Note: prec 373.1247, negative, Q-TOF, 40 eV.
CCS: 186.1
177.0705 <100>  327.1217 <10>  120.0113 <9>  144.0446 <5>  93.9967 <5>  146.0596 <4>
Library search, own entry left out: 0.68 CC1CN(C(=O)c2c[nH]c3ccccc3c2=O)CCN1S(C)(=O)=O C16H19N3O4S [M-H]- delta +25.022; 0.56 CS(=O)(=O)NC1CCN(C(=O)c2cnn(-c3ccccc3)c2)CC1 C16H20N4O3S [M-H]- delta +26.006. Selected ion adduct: [M+HCOO]-. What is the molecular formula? C15H21FN2O3S. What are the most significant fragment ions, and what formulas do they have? 177.0705 C6H13N2O2S-, 146.0596 C9H8NO-, 144.0446 C9H6NO-, 93.9967 CH4NO2S-. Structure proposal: CS(=O)(=O)NC1CCN(C(=O)CCc2ccccc2F)CC1. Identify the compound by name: N-{1-[3-(2-fluorophenyl)propanoyl]piperidin-4-yl}methanesulfonamide.
